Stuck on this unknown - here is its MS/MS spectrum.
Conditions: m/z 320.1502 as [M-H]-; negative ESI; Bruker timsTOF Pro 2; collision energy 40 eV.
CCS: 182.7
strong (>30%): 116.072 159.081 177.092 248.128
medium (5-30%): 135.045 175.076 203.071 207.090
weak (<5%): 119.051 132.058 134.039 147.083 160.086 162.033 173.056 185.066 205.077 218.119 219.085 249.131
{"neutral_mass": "321.1576", "precursor_ion": "C17H22NO5-", "fragments": "248.128 C14H18NO3-, 177.092 C11H13O2-, 175.076 C11H11O2-, 159.081 C11H11O-, 116.072 C5H10NO2-", "formula": "C17H23NO5", "rdbe": "7", "groups": "carboxylic acid, amide, benzene ring", "name": "3-[3-(3,4-dihydro-2H-1,5-benzodioxepin-7-yl)-N-ethylpropanamido]propanoic acid", "smiles": "CCN(CCC(=O)O)C(=O)CCc1ccc2c(c1)OCCCO2"}
